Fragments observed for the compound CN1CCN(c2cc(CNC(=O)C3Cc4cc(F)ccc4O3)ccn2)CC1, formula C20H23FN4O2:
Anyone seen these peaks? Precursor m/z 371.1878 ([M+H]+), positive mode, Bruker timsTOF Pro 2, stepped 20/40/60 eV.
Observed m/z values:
abundant, over 30%: 314.131, 371.188. less abundant, 5 to 30%: 134.084, 148.088, 160.093, 176.083, 286.136, 340.146. low abundance, up to 5%: 121.077.
